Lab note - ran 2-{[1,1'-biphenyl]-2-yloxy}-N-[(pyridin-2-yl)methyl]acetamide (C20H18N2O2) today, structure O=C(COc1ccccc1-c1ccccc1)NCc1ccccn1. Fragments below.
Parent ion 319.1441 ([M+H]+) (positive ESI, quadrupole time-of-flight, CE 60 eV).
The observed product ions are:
HIGH, above 30% of base peak: 92.050 [C6H6N+], 93.057 [C6H7N+], 107.061 [C6H7N2+], 115.055, 153.071 [C12H9+], 154.078 [C12H10+], 155.086 [C12H11+], 165.070 [C13H9+]
Collision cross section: 174.2
